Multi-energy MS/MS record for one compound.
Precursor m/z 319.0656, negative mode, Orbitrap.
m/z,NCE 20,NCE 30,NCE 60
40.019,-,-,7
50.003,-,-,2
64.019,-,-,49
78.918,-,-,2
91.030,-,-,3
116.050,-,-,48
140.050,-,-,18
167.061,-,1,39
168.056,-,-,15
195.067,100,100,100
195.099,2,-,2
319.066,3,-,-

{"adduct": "[M-H]-", "formula": "C17H12N4OS", "smiles": "Oc1ccc(Sc2ccc3nnc(-c4ccccc4)n3n2)cc1"}
